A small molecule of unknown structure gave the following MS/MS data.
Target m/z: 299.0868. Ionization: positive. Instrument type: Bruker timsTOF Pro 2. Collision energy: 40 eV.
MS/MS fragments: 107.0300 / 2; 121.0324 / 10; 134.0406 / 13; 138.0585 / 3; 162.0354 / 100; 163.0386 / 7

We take [M+H]+, so the intact neutral weighs 299.0868 - 1.0073 = 298.0795 Da.
10 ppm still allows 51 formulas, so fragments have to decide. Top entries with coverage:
C14H19O3PS +0.9 ppm, 99%
C13H15FN2O3S +2.6 ppm, 100%
C11H12F2N6S -5.7 ppm, 100%
C7H16FN6O2PS +6.1 ppm, 100%
Fragment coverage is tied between C13H15FN2O3S and C11H12F2N6S; the assignment is C13H15FN2O3S (+2.6 ppm, RDBE 7).
Product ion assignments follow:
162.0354 C9H5FNO+, loss of C4H11NO2S
138.0585 C4H12NO2S+, loss of C9H4FNO
134.0406 C8H5FN+, loss of C5H11NO3S
121.0324 C4H9O2S+, loss of C9H7FN2O
Suggested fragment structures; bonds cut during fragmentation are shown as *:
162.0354 *C(=O)c1c[nH]c2ccc(F)cc12
138.0585 *NCCCS(C)(=O)=O
134.0406 *c1c[nH]c2ccc(F)cc12
121.0324 *CCCS(C)(=O)=O
Compound: CS(=O)(=O)CCCNC(=O)c1c[nH]c2ccc(F)cc12; Formula: C13H15FN2O3S
